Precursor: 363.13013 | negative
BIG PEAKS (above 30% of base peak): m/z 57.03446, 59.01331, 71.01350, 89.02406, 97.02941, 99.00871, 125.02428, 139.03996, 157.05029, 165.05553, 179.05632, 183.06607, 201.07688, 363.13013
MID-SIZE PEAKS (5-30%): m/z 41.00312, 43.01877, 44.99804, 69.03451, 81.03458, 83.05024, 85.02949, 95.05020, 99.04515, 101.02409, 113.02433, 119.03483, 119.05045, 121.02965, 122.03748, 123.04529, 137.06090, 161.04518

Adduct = [M-H]-
Neutral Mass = 364.1369
Formula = C15H24O10
Precursor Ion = C15H23O10-
Fragments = 183.06607 C9H11O4-, 125.02428 C6H5O3-, 59.01331 C2H3O2-
Class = Prenol lipids / Terpene glycosides
Np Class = Terpenoids; Monoterpenoids
Name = Harpagide
Smiles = CC1(O)CC(O)C2(O)C=COC(OC3OC(CO)C(O)C(O)C3O)C12
Reported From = Scrophularia ningpoensis, Harpagophytum procumbens, Ajuga reptans, Ajuga decumbens and others
Instrument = Orbitrap ID-X, MSn scans merged into one pseudo-MS2
Collision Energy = merged NCE 20/30/40/60
